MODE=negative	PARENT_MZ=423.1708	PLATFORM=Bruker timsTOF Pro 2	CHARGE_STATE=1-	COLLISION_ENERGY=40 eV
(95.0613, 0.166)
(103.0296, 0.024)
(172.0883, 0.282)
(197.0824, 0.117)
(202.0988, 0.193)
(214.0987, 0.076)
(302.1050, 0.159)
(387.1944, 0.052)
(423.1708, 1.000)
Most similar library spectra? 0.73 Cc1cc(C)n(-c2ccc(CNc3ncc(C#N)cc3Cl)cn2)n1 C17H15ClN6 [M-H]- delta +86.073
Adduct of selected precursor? [M-H]-
Uncharged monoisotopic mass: 424.1778
Composition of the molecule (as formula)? C22H25ClN6O
Structure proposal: c1(Cl)cc(C(=O)N2CCCCC2)cnc1NCc1ccc(-n2nc(C)cc2C)nc1
